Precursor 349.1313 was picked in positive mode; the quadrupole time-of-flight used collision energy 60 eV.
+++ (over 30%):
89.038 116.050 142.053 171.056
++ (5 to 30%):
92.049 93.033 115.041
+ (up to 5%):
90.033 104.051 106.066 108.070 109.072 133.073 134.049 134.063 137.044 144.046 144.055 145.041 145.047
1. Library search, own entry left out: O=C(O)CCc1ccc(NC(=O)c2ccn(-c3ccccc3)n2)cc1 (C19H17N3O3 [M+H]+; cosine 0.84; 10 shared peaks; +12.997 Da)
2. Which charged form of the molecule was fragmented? [M+H]+
3. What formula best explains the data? C19H16N4O3
4. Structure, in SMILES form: c1cc(NC(=O)c2nn(-c3ccccc3)ccc2=O)ccc1NC(C)=O
